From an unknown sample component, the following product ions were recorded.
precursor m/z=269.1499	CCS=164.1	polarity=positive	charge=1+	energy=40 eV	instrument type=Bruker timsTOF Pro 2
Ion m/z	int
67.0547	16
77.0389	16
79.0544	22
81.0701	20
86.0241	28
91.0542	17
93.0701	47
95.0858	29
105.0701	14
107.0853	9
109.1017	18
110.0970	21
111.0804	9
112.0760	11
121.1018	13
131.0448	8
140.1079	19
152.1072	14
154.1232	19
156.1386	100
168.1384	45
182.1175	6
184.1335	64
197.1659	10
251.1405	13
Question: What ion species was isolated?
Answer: [M+H]+
Question: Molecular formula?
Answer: C13H20N2O4
Question: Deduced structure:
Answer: O=C1NC(C(=O)N2CCC3(CCOCC3)CC2)CO1
